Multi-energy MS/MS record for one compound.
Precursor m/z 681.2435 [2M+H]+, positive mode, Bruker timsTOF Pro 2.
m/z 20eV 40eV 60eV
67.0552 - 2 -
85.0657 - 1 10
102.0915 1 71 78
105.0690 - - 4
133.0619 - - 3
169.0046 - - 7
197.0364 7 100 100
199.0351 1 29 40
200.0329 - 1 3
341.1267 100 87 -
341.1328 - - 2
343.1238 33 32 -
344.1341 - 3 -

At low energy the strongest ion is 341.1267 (C16H22ClN2O4+), but at high energy 197.0364 (C10H10ClO2+) outgrows it.
What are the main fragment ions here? 341.1267 C16H22ClN2O4+; 197.0364 C10H10ClO2+; 102.0915 C5H12NO+; 85.0657 C5H9O+
Formula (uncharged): C16H21ClN2O4
Annotated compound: 1-[(9-chloro-3,4-dihydro-2H-1,5-benzodioxepin-7-yl)methyl]-3-[(oxolan-3-yl)methyl]urea
Give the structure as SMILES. c1c(CNC(=O)NCC2CCOC2)cc(Cl)c2c1OCCCO2
